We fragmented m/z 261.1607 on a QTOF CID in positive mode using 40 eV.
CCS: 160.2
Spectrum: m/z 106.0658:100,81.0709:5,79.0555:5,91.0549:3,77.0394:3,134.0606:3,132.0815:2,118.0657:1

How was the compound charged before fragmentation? [M+H]+
Which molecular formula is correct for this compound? C15H20N2O2
Q: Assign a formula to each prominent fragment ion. 106.0658 C7H8N+, 91.0549 C7H7+, 81.0709 C6H9+, 79.0555 C6H7+
Any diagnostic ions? 91.0549 = benzyl/tropylium, 77.0394 = phenyl
2D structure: CC1CC(N2CC(=O)Nc3ccccc3C2)CCO1
